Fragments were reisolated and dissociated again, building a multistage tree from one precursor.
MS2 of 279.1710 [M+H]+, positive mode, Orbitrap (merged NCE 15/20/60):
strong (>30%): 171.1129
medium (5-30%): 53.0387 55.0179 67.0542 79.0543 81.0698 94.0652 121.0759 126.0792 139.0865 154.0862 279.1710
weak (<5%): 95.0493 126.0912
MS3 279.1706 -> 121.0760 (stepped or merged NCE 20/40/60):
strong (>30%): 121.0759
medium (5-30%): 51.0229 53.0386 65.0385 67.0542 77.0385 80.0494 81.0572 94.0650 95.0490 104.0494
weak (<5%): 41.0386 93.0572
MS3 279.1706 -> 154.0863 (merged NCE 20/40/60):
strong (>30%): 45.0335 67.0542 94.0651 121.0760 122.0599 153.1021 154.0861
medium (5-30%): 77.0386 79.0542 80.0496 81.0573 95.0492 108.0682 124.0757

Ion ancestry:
C15H23N2O3+ -(C8H14O3)-> C7H9N2+
Formula	C15H22N2O3
Smiles	COCC1(c2noc(C3CC3C3CC3)n2)CCOCC1
